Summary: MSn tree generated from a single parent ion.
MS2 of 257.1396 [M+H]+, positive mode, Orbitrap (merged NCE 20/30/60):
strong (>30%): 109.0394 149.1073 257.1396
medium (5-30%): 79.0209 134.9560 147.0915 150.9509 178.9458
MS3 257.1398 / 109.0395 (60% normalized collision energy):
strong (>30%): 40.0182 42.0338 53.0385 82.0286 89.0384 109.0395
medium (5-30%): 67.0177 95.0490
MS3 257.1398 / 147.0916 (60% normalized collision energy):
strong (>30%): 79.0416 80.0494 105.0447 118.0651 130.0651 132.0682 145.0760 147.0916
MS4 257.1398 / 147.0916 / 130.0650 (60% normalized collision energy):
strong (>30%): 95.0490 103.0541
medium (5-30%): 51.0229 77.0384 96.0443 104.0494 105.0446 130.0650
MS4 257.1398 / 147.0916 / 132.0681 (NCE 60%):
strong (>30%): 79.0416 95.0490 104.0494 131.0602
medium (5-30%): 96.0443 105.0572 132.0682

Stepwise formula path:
C14H17N4O+, minus C9H12N2 gives C5H5N2O+
C14H17N4O+, minus C5H6N2O gives C9H11N2+, minus H3N gives C9H8N+
C14H17N4O+, minus C5H6N2O gives C9H11N2+, minus CH3 gives C8H8N2+
{"formula": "C14H16N4O", "smiles": "Cc1[nH]ncc1C(=O)N1CCCC1c1cccnc1"}
